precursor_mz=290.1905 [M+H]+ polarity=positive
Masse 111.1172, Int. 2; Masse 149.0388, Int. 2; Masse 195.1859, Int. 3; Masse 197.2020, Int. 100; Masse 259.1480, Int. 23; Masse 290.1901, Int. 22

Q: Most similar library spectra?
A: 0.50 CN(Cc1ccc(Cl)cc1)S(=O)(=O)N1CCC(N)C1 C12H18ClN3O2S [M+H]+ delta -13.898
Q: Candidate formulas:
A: C13H24F5N (+1.2 ppm), C8H22F3N7O (-2.0 ppm), C13H27N3O2S (+2.9 ppm), C15H25F2NO2 (-7.3 ppm), C15H28ClNO2 (+8.2 ppm); 9 CHNOPSFCl formulas within 10 ppm
Q: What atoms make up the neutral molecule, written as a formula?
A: C13H27N3O2S
Q: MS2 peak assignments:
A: 259.1480 C12H23N2O2S+, 197.2020 C12H25N2+
Q: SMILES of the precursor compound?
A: CNS(=O)(=O)N1CCN(CC2CCCCCC2)CC1
Q: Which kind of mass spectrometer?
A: Bruker timsTOF Pro 2
Q: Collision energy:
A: 20 eV
Q: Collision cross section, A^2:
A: 168.0
